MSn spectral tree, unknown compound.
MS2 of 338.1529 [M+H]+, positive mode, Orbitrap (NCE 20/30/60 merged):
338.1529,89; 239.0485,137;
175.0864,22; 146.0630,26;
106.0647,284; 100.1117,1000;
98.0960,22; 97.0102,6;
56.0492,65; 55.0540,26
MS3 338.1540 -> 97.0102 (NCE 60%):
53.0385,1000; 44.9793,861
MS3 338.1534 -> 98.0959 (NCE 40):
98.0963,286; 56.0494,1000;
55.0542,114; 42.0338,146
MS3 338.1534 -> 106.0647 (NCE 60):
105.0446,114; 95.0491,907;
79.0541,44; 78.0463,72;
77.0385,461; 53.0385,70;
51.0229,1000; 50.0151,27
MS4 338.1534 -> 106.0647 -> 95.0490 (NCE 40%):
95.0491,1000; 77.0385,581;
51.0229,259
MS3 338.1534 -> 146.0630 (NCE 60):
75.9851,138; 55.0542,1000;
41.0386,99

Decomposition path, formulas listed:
C16H24N3O3S+ -(C10H12N2O3S)-> C6H12N+
C16H24N3O3S+ -(C9H16N2O3S)-> C7H8N+
C16H24N3O3S+ -(C10H12N2O2)-> C6H12NOS+
Deduce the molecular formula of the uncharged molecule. C16H23N3O3S. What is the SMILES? CC1CCN(S(=O)(=O)NC2CCN(c3ccccc3)C2=O)CC1. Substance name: 4-methyl-N-(2-oxo-1-phenylpyrrolidin-3-yl)piperidine-1-sulfonamide.
